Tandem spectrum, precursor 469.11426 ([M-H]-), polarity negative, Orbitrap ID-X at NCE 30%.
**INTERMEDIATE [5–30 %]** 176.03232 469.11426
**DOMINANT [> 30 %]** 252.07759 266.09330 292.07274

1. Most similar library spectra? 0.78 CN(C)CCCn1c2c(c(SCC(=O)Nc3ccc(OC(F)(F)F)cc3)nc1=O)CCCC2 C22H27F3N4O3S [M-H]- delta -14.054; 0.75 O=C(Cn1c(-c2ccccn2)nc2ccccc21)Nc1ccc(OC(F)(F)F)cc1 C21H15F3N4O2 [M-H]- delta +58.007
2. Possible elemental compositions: C13H21ClF6N8S (+2.7 ppm), C23H17F3N4O4 (+2.9 ppm), C22H27FO6S2 (-3.8 ppm), C26H28ClO2PS (-4.4 ppm), C18H18ClF3N8O2 (+4.7 ppm); 198 CHNOPSFCl formulas within 5 ppm
3. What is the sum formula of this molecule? C23H17F3N4O4
4. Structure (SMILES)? O=C(Cn1c(=O)n(Cc2ccccc2)c(=O)c2ncccc21)Nc1ccc(OC(F)(F)F)cc1
